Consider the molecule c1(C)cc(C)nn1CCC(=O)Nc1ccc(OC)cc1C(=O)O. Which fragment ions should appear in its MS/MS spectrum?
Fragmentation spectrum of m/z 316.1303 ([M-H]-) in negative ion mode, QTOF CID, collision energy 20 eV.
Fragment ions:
MAJOR (>30%): m/z 166.051, 176.072, 257.117, 272.141, 316.131
MODERATE (5-30%): m/z 95.062, 161.048, 220.062
MINOR (<5%): m/z 134.025
Ion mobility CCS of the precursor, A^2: 180.7
